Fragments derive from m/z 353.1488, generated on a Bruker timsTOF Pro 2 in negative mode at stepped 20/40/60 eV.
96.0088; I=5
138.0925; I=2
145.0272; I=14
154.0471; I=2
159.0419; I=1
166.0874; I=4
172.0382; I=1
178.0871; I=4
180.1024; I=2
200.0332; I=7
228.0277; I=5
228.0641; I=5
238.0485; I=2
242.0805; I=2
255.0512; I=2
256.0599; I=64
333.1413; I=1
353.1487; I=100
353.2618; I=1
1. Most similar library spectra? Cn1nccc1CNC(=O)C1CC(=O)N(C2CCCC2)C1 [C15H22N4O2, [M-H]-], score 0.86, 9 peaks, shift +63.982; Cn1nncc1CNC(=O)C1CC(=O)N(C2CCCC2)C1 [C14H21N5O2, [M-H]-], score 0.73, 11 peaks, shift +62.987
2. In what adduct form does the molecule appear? [M-H]-
3. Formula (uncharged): C18H21F3N2O2
4. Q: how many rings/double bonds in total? 8
5. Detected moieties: amide; lactam; benzene ring; trifluoromethyl
6. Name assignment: 1-cyclopentyl-5-oxo-N-{[4-(trifluoromethyl)phenyl]methyl}pyrrolidine-3-carboxamide
7. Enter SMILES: O=C(NCc1ccc(C(F)(F)F)cc1)C1CC(=O)N(C2CCCC2)C1
